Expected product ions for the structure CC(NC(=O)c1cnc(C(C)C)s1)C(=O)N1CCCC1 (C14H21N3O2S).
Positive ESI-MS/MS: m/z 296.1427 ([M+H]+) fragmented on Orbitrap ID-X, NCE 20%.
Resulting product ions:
72.081 66, 154.032 3, 197.075 100, 225.070 32, 296.143 26
